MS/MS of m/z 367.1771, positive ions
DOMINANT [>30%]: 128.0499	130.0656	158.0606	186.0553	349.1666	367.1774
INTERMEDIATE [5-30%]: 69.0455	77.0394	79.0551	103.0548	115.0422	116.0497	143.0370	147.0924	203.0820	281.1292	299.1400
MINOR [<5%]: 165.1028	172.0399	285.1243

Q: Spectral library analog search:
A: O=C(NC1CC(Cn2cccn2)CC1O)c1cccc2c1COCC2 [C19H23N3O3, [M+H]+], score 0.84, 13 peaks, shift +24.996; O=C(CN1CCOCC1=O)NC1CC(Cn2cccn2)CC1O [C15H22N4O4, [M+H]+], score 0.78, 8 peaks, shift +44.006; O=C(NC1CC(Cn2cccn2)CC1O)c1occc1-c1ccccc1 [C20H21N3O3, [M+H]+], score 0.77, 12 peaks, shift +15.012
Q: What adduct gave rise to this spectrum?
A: [M+H]+
Q: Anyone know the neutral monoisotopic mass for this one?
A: 366.1692
Q: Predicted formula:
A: C20H22N4O3
Q: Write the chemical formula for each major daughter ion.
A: 349.1666 C20H21N4O2+; 186.0553 C11H8NO2+; 158.0606 C10H8NO+; 130.0656 C9H8N+; 128.0499 C9H6N+
Q: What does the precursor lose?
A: H2O (water) to 349.1666
Q: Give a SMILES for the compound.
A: COc1cc(C(=O)NC2CC(Cn3cccn3)CC2O)c2ccccc2n1
Q: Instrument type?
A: Bruker timsTOF Pro 2
Q: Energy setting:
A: stepped 20/40/60 eV
Q: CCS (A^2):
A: 192.4
